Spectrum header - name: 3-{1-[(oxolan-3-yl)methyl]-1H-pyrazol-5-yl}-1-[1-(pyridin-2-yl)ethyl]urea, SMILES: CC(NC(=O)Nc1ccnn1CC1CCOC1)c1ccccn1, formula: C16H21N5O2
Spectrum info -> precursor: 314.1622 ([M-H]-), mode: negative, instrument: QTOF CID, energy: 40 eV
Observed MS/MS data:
MINOR | 148.0883 [C8H10N3-] 132.0572 [C7H6N3-] 134.0716 [C7H8N3-] 148.0852
MODERATE | 166.0998 [C8H12N3O-]
MAJOR | 82.0413 [C3H4N3-] 136.0885 [C7H10N3-] 81.0337
CCS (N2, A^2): 178.5
